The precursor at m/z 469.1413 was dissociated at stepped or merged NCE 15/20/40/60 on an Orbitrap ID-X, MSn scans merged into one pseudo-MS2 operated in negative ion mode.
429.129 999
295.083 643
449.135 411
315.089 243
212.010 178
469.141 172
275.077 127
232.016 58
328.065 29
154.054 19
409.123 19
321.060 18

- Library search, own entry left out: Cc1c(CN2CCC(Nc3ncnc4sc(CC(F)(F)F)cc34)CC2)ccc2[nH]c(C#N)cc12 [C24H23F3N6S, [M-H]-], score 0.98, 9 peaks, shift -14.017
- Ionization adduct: [M-H]-
- neutral_monoisotopic_mass: 470.1501
- What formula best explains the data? C23H21F3N6S
- Which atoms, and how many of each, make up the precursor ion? C23H20F3N6S-
- Compound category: Thienopyrimidines
- Substructure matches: tertiary amine; nitrile; benzene ring; indole; piperidine; thiophene; pyrimidine
- Structure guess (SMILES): N#Cc1cc2cc(CN3CCC(Nc4ncnc5sc(CC(F)(F)F)cc45)CC3)ccc2[nH]1
